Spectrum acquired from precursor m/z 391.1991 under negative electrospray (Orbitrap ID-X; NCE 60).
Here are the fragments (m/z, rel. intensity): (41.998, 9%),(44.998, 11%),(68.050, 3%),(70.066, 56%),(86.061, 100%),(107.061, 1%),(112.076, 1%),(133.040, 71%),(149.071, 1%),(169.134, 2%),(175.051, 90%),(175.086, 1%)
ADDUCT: [M+HCOO]-
FORMULA: C18H26N4O3
SMILES: CC(=O)Nc1cccc(NC(=O)N2CCCN(C(=O)C(C)C)CC2)c1
